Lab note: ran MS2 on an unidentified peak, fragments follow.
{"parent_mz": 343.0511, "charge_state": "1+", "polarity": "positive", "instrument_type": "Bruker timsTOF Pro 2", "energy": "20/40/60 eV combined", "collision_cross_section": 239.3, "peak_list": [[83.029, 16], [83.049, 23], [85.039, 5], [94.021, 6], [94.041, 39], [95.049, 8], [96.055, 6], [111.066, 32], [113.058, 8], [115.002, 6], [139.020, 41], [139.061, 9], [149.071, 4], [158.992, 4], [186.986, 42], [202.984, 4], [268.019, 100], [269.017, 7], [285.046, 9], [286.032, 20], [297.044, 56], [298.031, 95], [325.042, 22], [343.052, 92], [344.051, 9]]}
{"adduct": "[M+H]+", "neutral_mass": "342.0434", "formula": "C12H11FN4O5S", "rdbe": "9", "smiles": "NC(=O)Cn1cc(NS(=O)(=O)c2cc(F)cc(C(=O)O)c2)cn1", "name": "3-{[1-(carbamoylmethyl)-1H-pyrazol-4-yl]sulfamoyl}-5-fluorobenzoic acid"}
